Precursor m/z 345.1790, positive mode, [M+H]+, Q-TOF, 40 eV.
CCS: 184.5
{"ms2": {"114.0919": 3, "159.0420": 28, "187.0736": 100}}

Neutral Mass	344.1712
Candidate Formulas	C17H23F3N2O2 (+1.6 ppm), C20H22F2N2O (+5.0 ppm), C20H20N6 (-9.4 ppm); 49 CHNOPSFCl formulas within 10 ppm
Formula	C17H23F3N2O2
Groups	amide; benzene ring; trifluoromethyl
Smiles	CC(C)NC(=O)CCNC(=O)C(C)(C)c1cccc(C(F)(F)F)c1
